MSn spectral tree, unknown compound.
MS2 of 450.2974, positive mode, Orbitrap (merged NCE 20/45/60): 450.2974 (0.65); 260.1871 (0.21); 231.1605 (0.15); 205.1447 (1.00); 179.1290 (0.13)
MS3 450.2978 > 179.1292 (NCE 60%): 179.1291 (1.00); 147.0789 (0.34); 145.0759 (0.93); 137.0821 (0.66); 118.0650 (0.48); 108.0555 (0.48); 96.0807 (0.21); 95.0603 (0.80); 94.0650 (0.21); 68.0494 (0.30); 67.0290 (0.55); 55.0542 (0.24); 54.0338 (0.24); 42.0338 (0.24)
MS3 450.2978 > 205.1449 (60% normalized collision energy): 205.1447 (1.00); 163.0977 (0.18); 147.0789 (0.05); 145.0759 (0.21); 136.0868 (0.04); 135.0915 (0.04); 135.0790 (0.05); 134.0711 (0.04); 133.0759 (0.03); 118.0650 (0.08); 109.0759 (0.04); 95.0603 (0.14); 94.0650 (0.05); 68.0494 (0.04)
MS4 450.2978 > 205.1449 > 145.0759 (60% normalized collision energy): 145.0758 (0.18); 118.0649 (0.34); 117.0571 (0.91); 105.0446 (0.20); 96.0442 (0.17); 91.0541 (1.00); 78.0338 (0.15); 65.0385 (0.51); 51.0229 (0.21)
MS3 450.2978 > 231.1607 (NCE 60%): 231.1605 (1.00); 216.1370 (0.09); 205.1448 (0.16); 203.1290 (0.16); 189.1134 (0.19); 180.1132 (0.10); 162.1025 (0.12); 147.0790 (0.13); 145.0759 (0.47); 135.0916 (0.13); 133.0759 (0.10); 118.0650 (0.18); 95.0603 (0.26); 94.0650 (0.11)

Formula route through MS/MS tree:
C25H36N7O+ -(C16H21N3O)-> C9H15N4+
C25H36N7O+ -(C14H19N3O)-> C11H17N4+ -(C2H8N2)-> C9H9N2+
C25H36N7O+ -(C12H17N3O)-> C13H19N4+
- What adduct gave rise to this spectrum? [M+H]+
- Which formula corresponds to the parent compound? C25H35N7O
- Any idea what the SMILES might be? Cc1cc(N2CCCC2)nc(N2CCN(CC(=O)N3CCN(c4ccccc4)CC3)CC2)n1
